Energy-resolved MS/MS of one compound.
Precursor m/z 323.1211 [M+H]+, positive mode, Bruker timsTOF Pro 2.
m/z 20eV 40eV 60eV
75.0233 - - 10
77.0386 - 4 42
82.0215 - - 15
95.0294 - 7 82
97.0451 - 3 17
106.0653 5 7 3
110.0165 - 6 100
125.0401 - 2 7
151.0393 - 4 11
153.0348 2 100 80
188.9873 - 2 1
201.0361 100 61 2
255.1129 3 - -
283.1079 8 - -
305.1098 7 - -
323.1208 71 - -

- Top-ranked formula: C16H16F2N2O3
- Name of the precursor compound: 2-(difluoromethoxy)-4-methoxy-N-[(6-methylpyridin-2-yl)methyl]benzamide
- Identify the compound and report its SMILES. Cc1cccc(CNC(=O)c2ccc(OC)cc2OC(F)F)n1
